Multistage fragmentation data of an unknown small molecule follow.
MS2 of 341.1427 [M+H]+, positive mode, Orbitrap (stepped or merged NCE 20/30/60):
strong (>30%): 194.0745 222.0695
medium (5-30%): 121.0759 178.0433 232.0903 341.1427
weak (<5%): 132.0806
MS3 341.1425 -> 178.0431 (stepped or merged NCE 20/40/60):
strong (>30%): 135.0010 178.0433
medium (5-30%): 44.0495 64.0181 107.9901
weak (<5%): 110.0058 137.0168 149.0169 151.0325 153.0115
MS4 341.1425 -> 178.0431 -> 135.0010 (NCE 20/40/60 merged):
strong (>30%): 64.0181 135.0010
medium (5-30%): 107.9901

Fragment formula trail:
C18H21N4OS+ -(C10H13NO)-> C8H8N3S+ -(C2H5N)-> C6H3N2S+
Q: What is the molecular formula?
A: C18H20N4OS
Q: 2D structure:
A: O=C(CSc1cc(N2CCCC2)ncn1)N1CCc2ccccc21
